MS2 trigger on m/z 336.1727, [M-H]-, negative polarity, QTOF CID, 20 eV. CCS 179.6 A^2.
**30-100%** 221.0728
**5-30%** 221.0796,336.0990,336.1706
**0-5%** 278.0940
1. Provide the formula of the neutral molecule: C17H24FN3O3
2. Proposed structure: CN(CC1CCCO1)C(=O)NCCNC(=O)Cc1ccc(F)cc1
